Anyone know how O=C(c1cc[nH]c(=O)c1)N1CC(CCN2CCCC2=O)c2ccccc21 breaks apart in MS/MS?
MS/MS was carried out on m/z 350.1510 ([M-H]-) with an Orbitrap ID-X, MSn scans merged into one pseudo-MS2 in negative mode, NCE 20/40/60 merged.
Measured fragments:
'41.0031' '5' = C2HO-, '41.9983' '12' = CNO-, '84.0450' '3' = C4H6NO-, '93.0218' '8' = C5H3NO-, '94.0299' '53' = C5H4NO-,
'116.0506' '76' = C8H6N-, '122.0247' '2' = C6H4NO2-, '193.0770' '2' = C13H9N2-, '194.0610' '3', '209.0718' '5' = C13H9N2O-,
'235.0511' '3', '237.0669' '100' = C14H9N2O2-, '350.1508' '30' = C20H20N3O3-
